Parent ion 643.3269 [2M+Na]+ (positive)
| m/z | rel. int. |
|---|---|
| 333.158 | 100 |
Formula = C19H22N2O2
Precursor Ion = C38H44N4NaO4+
Instrument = Bruker timsTOF Pro 2
Collision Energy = 20/40/60 eV combined
Ccs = 253.0
